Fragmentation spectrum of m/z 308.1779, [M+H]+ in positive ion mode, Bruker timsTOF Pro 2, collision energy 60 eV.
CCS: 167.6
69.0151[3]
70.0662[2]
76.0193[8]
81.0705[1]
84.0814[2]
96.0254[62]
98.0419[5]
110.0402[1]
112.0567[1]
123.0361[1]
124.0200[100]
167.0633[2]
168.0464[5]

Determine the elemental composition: C16H22FN3O2
Deduce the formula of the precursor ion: C16H23FN3O2+
Seeing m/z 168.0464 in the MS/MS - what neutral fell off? C8H16N2
What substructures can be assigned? amide, tertiary amine, pyridine, morpholine, aryl fluoride
SMILES: CN(CC1CC1)CC1CN(C(=O)c2ccncc2F)CCO1
